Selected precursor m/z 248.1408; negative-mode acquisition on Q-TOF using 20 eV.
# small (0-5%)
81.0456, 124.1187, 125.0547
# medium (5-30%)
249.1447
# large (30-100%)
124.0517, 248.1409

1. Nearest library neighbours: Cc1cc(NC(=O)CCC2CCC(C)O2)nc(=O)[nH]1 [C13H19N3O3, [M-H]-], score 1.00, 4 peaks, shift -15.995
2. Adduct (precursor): [M-H]-
3. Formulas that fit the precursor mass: C13H19N3O2 (+1.4 ppm), C10H20FN3O3 (-3.2 ppm), C12H24ClNO2 (-5.9 ppm); 5 CHNOPSFCl formulas within 10 ppm
4. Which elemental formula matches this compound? C13H19N3O2
5. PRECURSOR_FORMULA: C13H18N3O2-
6. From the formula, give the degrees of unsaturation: 6
7. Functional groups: amide, pyrimidine
8. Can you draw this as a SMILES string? Cc1cc(NC(=O)C2CCCCCC2)nc(=O)[nH]1
9. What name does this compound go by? N-(6-methyl-2-oxo-1,2-dihydropyrimidin-4-yl)cycloheptanecarboxamide
